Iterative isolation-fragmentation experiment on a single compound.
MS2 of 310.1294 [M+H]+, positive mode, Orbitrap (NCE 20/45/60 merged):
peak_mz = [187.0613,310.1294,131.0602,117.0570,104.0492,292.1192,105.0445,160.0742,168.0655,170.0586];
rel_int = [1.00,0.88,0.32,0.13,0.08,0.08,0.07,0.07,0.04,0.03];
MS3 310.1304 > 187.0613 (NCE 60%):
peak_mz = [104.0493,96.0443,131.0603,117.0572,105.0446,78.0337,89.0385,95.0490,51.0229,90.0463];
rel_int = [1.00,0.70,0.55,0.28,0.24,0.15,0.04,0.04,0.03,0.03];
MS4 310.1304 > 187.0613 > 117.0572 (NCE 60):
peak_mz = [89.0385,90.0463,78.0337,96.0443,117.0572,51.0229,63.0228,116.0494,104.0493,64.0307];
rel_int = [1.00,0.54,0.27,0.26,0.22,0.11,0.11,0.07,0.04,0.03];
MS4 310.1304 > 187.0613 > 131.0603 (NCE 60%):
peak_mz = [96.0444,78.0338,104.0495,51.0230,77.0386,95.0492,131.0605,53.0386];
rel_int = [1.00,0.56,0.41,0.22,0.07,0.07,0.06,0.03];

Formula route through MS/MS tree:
C16H16N5O2+ -(C7H9NO)-> C9H7N4O+ -(CN2O)-> C8H7N2+
{"formula": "C16H15N5O2", "smiles": "C1CCc2c(C(=O)Nc3cn[nH]c3-c3ccccn3)noc2C1"}
